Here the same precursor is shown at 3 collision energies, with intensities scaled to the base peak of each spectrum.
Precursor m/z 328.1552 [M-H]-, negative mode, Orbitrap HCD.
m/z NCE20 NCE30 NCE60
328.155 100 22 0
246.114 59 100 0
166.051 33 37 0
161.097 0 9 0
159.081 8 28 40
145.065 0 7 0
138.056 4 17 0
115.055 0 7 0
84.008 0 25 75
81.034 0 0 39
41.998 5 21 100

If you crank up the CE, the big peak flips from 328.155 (C19H22NO4-) to 41.998 (CNO-).
fragments: 246.114 C14H16NO3-; 166.051 C8H8NO3-; 138.056 C7H8NO2-; 84.008 C3H2NO2-; 81.034 C5H5O-; 41.998 CNO-
formula: C19H23NO4
smiles: Cc1ccc(C(O)CNC(=O)C2(c3ccccc3)CCOCC2)o1
